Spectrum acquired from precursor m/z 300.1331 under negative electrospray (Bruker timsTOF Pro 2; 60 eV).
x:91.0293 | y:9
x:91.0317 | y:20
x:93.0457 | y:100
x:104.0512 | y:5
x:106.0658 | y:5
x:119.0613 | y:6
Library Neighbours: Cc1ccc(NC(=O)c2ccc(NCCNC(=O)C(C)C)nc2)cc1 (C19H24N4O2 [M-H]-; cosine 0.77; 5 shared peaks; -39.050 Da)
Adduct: [M-H]-
Formula: C14H18F3N3O
Smiles: CNC(=O)c1cccnc1NC1CCCC(C(F)(F)F)C1
